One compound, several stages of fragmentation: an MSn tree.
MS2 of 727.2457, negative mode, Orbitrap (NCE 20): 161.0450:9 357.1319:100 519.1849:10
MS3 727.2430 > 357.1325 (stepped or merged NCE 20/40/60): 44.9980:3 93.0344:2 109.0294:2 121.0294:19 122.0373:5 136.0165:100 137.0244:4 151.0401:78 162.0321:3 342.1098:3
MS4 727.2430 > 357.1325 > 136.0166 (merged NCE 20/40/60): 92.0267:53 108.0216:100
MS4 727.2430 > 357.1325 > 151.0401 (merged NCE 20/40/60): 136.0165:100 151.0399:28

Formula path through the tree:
C33H43O18- -(C13H22O12)-> C20H21O6- -(C12H14O3)-> C8H7O3-
{"adduct": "[M+HCOO]-", "formula": "C32H42O16", "np_class": "Shikimates and Phenylpropanoids; Lignans; Furofuranoid lignans", "smiles": "COc1cc(C2OCC3C(c4ccc(OC5OC(CO)C(O)C(O)C5O)c(OC)c4)OCC23)ccc1OC1OC(CO)C(O)C(O)C1O", "name": "Pinoresinol diglucoside"}
